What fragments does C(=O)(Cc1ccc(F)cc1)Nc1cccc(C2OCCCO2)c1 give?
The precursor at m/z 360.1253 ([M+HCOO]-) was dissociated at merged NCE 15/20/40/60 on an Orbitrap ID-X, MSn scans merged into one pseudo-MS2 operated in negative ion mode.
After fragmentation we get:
{"mz": [44.9976,109.0460,135.0250,178.0873,314.1197],
 "I": [48,100,6,4,85]}
